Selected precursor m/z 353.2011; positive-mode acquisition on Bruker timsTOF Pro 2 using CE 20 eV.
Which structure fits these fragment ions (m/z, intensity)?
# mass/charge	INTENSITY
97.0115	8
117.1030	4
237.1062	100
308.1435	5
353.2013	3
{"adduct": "[M+H]+", "neutral_mass": "352.1933", "precursor_ion": "C17H29N4O2S+", "fragments": "308.1435 C15H22N3O2S+, 237.1062 C12H17N2OS+, 97.0115 C5H5S+", "neutral_losses": "C2H7N (dimethylamine or ethylamine) to 308.1435", "formula": "C17H28N4O2S", "rdbe": "6", "groups": "amide, tertiary amine, urea, piperidine, thiophene", "smiles": "N1(Cc2cccs2)CCC(CNC(=O)NC(C)C(=O)N(C)C)CC1"}
